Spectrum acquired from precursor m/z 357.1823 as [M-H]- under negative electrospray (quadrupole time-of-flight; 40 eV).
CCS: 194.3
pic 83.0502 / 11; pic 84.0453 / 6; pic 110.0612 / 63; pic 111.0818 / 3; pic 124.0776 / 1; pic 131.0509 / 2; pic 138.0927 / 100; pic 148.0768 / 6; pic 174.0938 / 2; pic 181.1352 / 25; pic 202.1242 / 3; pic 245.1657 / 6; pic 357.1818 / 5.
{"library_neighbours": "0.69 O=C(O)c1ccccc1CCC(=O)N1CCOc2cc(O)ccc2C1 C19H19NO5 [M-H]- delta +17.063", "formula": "C20H26N2O4", "precursor_ion": "C20H25N2O4-", "name": "4-[3-(4-cyclopropanecarbonyl-2,2-dimethylpiperazin-1-yl)-3-oxopropyl]benzoic acid", "smiles": "CC1(C)CN(C(=O)C2CC2)CCN1C(=O)CCc1ccc(C(=O)O)cc1"}
